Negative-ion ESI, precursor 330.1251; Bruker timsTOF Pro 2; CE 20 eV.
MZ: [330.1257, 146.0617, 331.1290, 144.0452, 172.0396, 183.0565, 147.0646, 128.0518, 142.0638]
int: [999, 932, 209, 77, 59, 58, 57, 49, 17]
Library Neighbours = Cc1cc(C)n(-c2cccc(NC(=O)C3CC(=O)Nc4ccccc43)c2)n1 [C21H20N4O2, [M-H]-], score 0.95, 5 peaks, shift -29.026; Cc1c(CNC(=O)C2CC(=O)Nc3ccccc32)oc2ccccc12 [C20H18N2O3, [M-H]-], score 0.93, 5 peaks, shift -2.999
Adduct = [M-H]-
Candidate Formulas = C20H17N3O2 (+0.9 ppm), C14H23Cl2N5 (-2.0 ppm), C17H21ClF3N (+2.8 ppm), C10H18FN9OS (-4.6 ppm), C9H25N5O4S2 (-7.3 ppm); 54 CHNOPSFCl formulas within 10 ppm
Formula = C20H17N3O2
Fragments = 183.0565 C11H7N2O-; 172.0396 C10H6NO2-; 146.0617 C9H8NO-; 144.0452 C9H6NO-; 128.0518 C9H6N-
Rdbe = 14
Smiles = O=C1CC(C(=O)NCc2ccnc3ccccc23)c2ccccc2N1
Name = 2-oxo-N-[(quinolin-4-yl)methyl]-1,2,3,4-tetrahydroquinoline-4-carboxamide
